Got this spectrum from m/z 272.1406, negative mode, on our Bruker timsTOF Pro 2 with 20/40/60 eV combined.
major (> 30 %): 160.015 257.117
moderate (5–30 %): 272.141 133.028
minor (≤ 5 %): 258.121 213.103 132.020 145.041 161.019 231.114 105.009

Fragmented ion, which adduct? [M-H]-. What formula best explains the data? C15H19N3O2. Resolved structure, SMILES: O=C(CCC1CCCC1)Nc1cnc2onc(C)c2c1.
